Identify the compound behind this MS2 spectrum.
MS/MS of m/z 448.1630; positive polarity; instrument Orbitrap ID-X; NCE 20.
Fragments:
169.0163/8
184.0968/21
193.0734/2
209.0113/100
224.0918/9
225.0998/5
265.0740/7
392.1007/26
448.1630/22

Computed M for [M+H]+: 448.1630 - 1.0073 = 447.1557
Entry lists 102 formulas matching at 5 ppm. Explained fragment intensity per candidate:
C21H26N3O6P -0.4 ppm, 100%
C20H22FN5O6 +0.7 ppm, 100%
C22H26ClN3O5 -0.8 ppm, 100%
C17H27Cl2N7O3 +1.1 ppm, 100%
C19H29NO9S -1.3 ppm, 100%
Fragment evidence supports C22H26ClN3O5 and C21H26N3O6P equally; accepted formula C22H26ClN3O5 at -0.8 ppm with RDBE 11.
MS2 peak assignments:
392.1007 C18H19ClN3O5+, loss of butene (C4H8)
265.0740 C13H14ClN2O2+, loss of C9H13NO3
224.0918 C11H14NO4+, loss of C11H13ClN2O
209.0113 C9H6ClN2O2+, loss of C13H21NO3
184.0968 C9H14NO3+, loss of C13H13ClN2O2
169.0163 C7H6ClN2O+, loss of C15H21NO4
Suggested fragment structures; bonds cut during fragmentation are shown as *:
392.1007 *n1c(=O)c2cc(Cl)ccc2n1CC(=O)Nc1cc(OC)c(OC)c(OC)c1
265.0740 *C(=O)Cn1c2ccc(Cl)cc2c(=O)n1C(C)(C)C
224.0918 *CC(=O)Nc1cc(OC)c(OC)c(OC)c1
209.0113 *C(=O)Cn1c2ccc(Cl)cc2c(=O)n1*
Correct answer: COc1cc(NC(=O)Cn2c3ccc(Cl)cc3c(=O)n2C(C)(C)C)cc(OC)c1OC with formula C22H26ClN3O5
